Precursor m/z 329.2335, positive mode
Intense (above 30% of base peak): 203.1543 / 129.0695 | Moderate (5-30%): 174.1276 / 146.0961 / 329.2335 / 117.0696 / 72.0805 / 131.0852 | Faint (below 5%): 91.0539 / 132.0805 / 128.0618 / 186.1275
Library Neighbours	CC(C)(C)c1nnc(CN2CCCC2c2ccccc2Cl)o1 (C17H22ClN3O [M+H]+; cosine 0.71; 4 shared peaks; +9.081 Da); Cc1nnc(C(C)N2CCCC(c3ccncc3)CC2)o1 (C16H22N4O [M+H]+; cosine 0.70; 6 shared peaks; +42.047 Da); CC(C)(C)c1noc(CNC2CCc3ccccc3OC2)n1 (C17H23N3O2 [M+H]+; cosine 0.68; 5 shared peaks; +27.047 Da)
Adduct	[M+H]+
Candidate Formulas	C19H28N4O (-0.3 ppm), C9H26F2N10O (+0.9 ppm), C11H30ClFN8 (-1.1 ppm), C18H32O5 (+3.8 ppm), C12H25FN10 (+4.4 ppm); 8 CHNOPSFCl formulas within 5 ppm
Formula	C19H28N4O
Fragments	203.1543 C13H19N2+, 174.1276 C12H16N+, 146.0961 C10H12N+, 129.0695 C10H9+, 117.0696 C9H9+
Groups	primary amine; tertiary amine; benzene ring; pyrrolidine
Smiles	CC(c1nc(C(C)(C)C)no1)N1CC(CN)C(c2ccccc2)C1
Instrument	Orbitrap ID-X
Collision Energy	NCE 15/20/30/60 merged
